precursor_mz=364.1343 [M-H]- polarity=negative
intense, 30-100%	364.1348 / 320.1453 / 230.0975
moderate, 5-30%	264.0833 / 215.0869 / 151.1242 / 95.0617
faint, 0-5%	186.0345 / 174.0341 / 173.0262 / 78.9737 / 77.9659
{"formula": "C17H23N3O4S", "groups": "carboxylic acid; sulfonamide; benzene ring; pyrazole", "smiles": "Cc1nn(CC(C)C)c(C)c1S(=O)(=O)NCc1ccc(C(=O)O)cc1", "instrument": "Bruker timsTOF Pro 2", "collision_energy": "20/40/60 eV combined", "ccs": "182.6"}
